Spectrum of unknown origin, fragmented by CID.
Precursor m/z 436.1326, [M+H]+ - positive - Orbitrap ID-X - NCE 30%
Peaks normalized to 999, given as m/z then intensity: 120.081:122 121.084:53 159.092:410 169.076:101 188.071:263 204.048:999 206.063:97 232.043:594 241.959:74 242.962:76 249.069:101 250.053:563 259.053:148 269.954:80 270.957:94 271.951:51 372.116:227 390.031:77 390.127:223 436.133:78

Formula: C23H21N3O4S
Smiles: COc1ccc(-c2nc(CC(=O)NC(Cc3c[nH]c4ccccc34)C(=O)O)cs2)cc1
